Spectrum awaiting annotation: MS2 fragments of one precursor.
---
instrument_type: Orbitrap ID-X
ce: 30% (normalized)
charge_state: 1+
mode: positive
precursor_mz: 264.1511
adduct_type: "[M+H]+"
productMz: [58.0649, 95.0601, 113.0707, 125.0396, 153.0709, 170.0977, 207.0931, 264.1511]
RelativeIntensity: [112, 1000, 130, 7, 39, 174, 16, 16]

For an [M+H]+ ion, the uncharged species has mass 264.1511 - 1.0073 = 263.1438 Da.
Within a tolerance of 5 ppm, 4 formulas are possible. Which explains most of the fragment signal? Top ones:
C16H22ClN -1.0 ppm, 9%
C14H18FN3O +1.6 ppm, 100%
C11H19F2N3O2 -2.7 ppm, 96%
C12H23FNO2P -4.6 ppm, 19%
Most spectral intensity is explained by C14H18FN3O; it sits at +1.6 ppm with RDBE 7.
My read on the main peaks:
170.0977 C9H13FNO+, loss of C5H6N2
153.0709 C9H10FO+, loss of C5H9N3
95.0601 C5H7N2+, loss of C9H12FNO
58.0649 C3H8N+, loss of C11H11FN2O
The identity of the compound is Cc1cc(CNC(C)COc2ccc(F)cc2)n[nH]1, formula C14H18FN3O.
